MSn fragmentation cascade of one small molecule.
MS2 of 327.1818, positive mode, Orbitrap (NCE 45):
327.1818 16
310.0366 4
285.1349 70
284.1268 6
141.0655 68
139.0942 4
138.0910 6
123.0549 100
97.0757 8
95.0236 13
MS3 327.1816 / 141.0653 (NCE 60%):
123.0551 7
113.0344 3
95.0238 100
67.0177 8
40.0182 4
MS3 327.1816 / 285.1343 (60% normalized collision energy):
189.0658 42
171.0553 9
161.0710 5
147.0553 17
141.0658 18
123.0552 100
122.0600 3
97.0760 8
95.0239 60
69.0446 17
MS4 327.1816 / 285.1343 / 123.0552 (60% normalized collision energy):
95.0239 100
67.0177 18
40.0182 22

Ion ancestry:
C18H23N4O2+, minus C3H6 gives C15H17N4O2+, minus C9H10N2O gives C6H7N2O+
{"adduct": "[M+H]+", "formula": "C18H22N4O2", "smiles": "CCCN1C(=O)CCc2cc(NC(=O)c3ccn(CC)n3)ccc21", "name": "1-ETHYL-N-(2-OXO-1-PROPYL-1,2,3,4-TETRAHYDROQUINOLIN-6-YL)-1H-PYRAZOLE-3-CARBOXAMIDE"}
